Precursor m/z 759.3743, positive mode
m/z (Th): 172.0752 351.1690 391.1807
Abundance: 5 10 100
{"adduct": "[2M+Na]+", "neutral_mass": "368.1911", "formula": "C19H26F2N2O3", "fragments": "172.0752 C11H10NO+", "smiles": "C(F)(F)Oc1ccccc1N1CCC(NC(=O)C2(OC)CCCCC2)C1", "name": "N-{1-[2-(difluoromethoxy)phenyl]pyrrolidin-3-yl}-1-methoxycyclohexane-1-carboxamide", "instrument": "Bruker timsTOF Pro 2", "collision_energy": "20/40/60 eV combined", "ccs": "251.3"}
